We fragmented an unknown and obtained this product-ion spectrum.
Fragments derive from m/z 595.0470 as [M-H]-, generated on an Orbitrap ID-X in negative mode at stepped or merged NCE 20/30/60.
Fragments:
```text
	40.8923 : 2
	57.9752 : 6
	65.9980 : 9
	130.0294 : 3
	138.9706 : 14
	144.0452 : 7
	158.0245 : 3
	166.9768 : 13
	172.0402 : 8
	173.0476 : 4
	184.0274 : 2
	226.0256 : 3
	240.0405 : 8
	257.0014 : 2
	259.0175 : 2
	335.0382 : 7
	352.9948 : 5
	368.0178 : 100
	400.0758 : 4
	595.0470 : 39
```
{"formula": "C23H13F9N4O3S", "groups": "amide; methoxy; nitrile; benzene ring; trifluoromethyl", "smiles": "COc1cc(C=C(C#N)C(=O)Nc2nnc(C(F)(F)F)s2)ccc1OCc1ccc(C(F)(F)F)cc1C(F)(F)F"}
